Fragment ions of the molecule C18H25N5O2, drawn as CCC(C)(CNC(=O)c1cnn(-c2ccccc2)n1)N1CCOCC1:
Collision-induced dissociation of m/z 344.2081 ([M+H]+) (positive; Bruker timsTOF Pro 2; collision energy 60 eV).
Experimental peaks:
mz,intensity,formula
70.065,3,C4H8N+
77.039,4,C6H5+
88.076,11,C4H10NO+
89.039,14,
90.034,3,
116.050,18,
117.045,30,
145.040,2,
172.051,100,C9H6N3O+
